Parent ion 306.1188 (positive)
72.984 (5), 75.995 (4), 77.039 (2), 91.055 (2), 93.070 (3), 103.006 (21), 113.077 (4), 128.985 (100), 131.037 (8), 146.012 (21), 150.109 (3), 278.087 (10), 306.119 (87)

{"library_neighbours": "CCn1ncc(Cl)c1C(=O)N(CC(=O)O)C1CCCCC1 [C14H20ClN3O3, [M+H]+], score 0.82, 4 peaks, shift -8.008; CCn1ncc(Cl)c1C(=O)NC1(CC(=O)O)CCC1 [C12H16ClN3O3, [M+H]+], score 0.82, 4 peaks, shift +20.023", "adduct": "[M+H]+", "candidate_formulas": "C12H19NO8 (+1.5 ppm), C9H20FNO9 (-2.2 ppm), C13H18ClF2N3O (+2.9 ppm), C16H14F3N3 (-8.1 ppm); 38 CHNOPSFCl formulas within 10 ppm", "formula": "C13H18ClF2N3O", "precursor_ion": "C13H19ClF2N3O+", "name": "4-chloro-N-[1-(difluoromethyl)cyclohexyl]-1-ethyl-1H-pyrazole-5-carboxamide", "smiles": "CCn1ncc(Cl)c1C(=O)NC1(C(F)F)CCCCC1", "instrument": "Bruker timsTOF Pro 2", "collision_energy": "stepped 20/40/60 eV", "ccs": "168.4"}
